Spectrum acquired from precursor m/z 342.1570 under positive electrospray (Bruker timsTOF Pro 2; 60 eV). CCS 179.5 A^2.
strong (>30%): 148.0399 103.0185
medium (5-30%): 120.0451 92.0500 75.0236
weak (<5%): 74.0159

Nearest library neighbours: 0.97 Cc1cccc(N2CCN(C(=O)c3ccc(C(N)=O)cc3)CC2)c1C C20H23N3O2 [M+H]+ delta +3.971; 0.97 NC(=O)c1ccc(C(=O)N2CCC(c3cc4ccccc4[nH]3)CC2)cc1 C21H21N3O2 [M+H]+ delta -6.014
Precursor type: [M+H]+
Possible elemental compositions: C17H19N5O3 (+2.7 ppm), C17H27NO2S2 (+4.1 ppm), C7H20ClF4N9 (+9.1 ppm); 44 CHNOPSFCl formulas within 10 ppm
Molecular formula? C17H19N5O3
Q: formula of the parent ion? C17H20N5O3+
Assign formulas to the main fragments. 148.0399 C8H6NO2+, 120.0451 C7H6NO+, 103.0185 C7H3O+
Identify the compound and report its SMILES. COc1ccnc(N2CCN(C(=O)c3ccc(C(N)=O)cc3)CC2)n1
